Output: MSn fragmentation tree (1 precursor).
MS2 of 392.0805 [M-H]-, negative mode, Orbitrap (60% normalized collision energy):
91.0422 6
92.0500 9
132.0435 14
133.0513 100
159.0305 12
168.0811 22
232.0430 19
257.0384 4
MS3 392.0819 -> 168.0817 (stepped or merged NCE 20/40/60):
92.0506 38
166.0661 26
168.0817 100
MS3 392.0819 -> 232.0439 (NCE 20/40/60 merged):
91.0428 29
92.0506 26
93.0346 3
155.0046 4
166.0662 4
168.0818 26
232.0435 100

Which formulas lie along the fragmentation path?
C19H14N5O3S- -(C7H4N4O)-> C12H10NO2S-
Q: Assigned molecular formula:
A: C19H15N5O3S
Q: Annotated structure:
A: O=C(Nc1nc2ccncc2[nH]1)c1ccc(NS(=O)(=O)c2ccccc2)cc1
